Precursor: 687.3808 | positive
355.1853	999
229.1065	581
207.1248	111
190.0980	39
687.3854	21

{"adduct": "[2M+Na]+", "neutral_mass": "332.1961", "formula": "C16H24N6O2", "precursor_ion": "C32H48N12NaO4+", "fragments": "355.1853 C16H24N6NaO2+, 229.1065 C10H14N4NaO+, 207.1248 C10H15N4O+, 190.0980 C10H12N3O+", "smiles": "CC(C)(C)c1nc(CN2CCCC(c3cc(C(N)=O)[nH]n3)C2)no1", "instrument": "Bruker timsTOF Pro 2", "collision_energy": "stepped 20/40/60 eV", "ccs": "256.4"}
